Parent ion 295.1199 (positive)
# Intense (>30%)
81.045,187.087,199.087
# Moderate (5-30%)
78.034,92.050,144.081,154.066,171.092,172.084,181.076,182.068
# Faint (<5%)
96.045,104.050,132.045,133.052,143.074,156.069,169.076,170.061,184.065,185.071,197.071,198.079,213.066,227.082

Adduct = [M+H]+
Formula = C16H14N4O2
Precursor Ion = C16H15N4O2+
Fragments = 199.087 C12H11N2O+; 187.087 C11H11N2O+; 181.076 C12H9N2+; 171.092 C11H11N2+; 154.066 C11H8N+; 144.081 C10H10N+; 81.045 C4H5N2+; 78.034 C5H4N+
Smiles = O=C(Cn1cccn1)Nc1cccc(Oc2ccccn2)c1
Instrument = Bruker timsTOF Pro 2
Collision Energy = 40 eV
